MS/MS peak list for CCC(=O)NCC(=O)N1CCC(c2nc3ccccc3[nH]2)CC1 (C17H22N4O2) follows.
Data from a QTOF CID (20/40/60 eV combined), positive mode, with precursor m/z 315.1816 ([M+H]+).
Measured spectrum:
mz,intensity
82.066,3
107.061,4
119.062,7
157.077,2
169.077,2
170.084,2
185.108,19
200.119,8
202.135,100
242.130,4
259.156,10
315.183,48
Ion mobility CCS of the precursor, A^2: 172.3
